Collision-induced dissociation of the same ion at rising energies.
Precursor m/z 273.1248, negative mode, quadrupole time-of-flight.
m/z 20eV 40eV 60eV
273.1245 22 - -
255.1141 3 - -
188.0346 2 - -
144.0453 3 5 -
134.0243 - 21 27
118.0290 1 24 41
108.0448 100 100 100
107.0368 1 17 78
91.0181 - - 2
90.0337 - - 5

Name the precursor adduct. [M-H]-
Assign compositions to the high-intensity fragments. 134.0243 C7H4NO2-; 118.0290 C7H4NO-; 108.0448 C6H6NO-; 107.0368 C6H5NO-
Assigned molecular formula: C15H18N2O3
In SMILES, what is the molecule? CC1(CNC(=O)CC2Oc3ccccc3NC2=O)CC1
